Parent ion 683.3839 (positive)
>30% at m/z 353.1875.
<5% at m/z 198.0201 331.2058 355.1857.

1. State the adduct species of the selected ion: [2M+Na]+
2. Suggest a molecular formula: C16H30N2O3S
3. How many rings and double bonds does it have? 3
4. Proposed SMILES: CC1(C)CCN(C(=O)NCCS(=O)(=O)C2CC2)CC(C)(C)C1
5. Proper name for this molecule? N-[2-(cyclopropanesulfonyl)ethyl]-3,3,5,5-tetramethylazepane-1-carboxamide
6. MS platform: Bruker timsTOF Pro 2
7. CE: 20/40/60 eV combined
8. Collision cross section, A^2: 260.9
